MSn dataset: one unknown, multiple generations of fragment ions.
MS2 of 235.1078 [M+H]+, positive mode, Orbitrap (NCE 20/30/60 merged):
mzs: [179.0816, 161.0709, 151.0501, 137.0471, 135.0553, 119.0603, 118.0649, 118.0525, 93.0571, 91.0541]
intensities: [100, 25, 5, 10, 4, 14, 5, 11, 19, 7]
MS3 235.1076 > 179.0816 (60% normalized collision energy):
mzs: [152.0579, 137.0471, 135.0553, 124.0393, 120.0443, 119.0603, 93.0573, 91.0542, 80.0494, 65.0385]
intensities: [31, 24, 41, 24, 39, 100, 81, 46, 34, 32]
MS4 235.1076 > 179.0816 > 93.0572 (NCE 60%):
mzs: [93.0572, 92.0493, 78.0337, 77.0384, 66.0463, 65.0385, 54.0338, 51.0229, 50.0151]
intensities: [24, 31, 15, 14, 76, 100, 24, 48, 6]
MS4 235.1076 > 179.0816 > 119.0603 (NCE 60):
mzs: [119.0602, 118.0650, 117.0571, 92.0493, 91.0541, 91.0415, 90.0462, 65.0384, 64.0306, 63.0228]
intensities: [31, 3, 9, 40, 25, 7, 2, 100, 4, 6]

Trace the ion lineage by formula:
C12H15N2O3+ -(C3H4O)-> C9H11N2O2+ -(C3H4NO2)-> C6H7N+
C12H15N2O3+ -(C3H4O)-> C9H11N2O2+ -(C2H4O2)-> C7H7N2+
- Which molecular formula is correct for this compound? C12H14N2O3
- Please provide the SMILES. OC(=O)c1ccc2c(c1)NC(=O)C(C)C(C)N2
